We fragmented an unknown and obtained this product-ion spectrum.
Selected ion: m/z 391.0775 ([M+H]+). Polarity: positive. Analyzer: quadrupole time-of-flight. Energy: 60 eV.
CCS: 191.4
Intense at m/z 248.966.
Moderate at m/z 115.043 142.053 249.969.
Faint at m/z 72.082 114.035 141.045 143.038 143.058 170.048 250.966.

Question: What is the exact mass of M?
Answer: 390.0691
Question: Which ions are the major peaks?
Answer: 248.966 C10H6BrN2O+; 170.048 C10H6N2O+; 142.053 C9H6N2+; 72.082 C4H10N+
Question: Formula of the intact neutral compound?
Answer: C17H19BrN4O2
Question: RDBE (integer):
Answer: 10
Question: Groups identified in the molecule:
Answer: amide, benzene ring, pyrrolidine, pyrazole, aryl bromide
Question: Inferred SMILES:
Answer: CC(NC(=O)c1ccn(-c2cccc(Br)c2)n1)C(=O)N1CCCC1
